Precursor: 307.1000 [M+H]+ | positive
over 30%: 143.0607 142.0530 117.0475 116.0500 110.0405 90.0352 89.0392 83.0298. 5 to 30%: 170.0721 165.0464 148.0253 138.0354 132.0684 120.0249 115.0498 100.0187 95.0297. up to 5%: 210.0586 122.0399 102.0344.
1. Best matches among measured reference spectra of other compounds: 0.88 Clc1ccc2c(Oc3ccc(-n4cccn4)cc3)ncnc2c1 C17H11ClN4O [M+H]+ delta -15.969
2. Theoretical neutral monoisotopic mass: 306.0917
3. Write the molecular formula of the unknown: C17H11FN4O
4. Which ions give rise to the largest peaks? 210.0586 C13H7FN2+; 165.0464 C8H6FN2O+; 143.0607 C9H7N2+; 142.0530 C9H6N2+; 132.0684 C8H8N2+
5. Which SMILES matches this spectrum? Fc1ccc2ncnc(Oc3ccc(-n4cccn4)cc3)c2c1
6. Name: 6-fluoro-4-[4-(1H-pyrazol-1-yl)phenoxy]quinazoline
7. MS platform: Bruker timsTOF Pro 2
8. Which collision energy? 60 eV
9. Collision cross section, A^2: 175.1
